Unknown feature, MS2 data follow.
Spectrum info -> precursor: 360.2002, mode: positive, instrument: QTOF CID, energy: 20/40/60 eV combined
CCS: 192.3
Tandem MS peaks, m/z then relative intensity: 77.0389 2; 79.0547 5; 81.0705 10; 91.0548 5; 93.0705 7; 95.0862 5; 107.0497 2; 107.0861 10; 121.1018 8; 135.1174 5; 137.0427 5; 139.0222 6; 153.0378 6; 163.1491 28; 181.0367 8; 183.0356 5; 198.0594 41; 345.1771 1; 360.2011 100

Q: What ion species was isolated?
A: [M+H]+
Q: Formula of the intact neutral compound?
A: C21H29NO2S
Q: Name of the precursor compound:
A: N-[1-(adamantan-1-yl)ethyl]-2-(4-methanesulfinylphenyl)acetamide
Q: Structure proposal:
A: CC(NC(=O)Cc1ccc(S(C)=O)cc1)C12CC3CC(CC(C3)C1)C2
